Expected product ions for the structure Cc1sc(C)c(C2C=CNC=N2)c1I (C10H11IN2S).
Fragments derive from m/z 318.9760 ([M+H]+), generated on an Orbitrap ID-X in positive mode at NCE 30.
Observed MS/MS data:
81.0446 (24, C4H5N2+), 148.0341 (100, C9H8S+), 150.0372 (29, C8H8NS+), 164.0529 (31, C9H10NS+), 165.0607 (32, C9H11NS+), 175.0452 (17, C10H9NS+), 177.0483 (19, C9H9N2S+), 191.0638 (15, C10H11N2S+), 192.0716 (65, C10H12N2S+), 274.9389 (19, C9H8IS+), 291.9655 (9, C9H11INS+), 318.9761 (25, C10H12IN2S+)
